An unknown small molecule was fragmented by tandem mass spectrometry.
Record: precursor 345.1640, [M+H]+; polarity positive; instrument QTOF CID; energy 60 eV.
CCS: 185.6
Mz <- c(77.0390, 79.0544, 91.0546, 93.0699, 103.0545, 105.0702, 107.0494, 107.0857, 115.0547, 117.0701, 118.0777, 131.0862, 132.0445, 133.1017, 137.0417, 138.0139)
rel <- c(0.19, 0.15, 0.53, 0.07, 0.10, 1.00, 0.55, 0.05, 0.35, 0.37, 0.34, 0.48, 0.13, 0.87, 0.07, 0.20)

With [M+H]+ as the ion type, we get M = 345.1640 - 1.0073 = 344.1567.
Formula: C19H24N2O2S, +2.5 ppm, RDBE 9 (one of 63 candidates at 10 ppm).
Explaining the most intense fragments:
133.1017 C10H13+, loss of C9H12N2O2S
131.0862 C10H11+, loss of C9H14N2O2S
117.0701 C9H9+, loss of C10H16N2O2S
105.0702 C8H9+, loss of C11H16N2O2S
91.0546 C7H7+, loss of C12H18N2O2S; benzyl/tropylium
Each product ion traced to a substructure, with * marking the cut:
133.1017 *C(C)c1cccc(C)c1C
131.0862 *C(C)c1cccc(C)c1C
105.0702 *c1cccc(C)c1C
Our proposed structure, Cc1cccc(C(C)NC(=O)NCc2ccc(S(C)=O)cc2)c1C, matches the formula C19H24N2O2S.
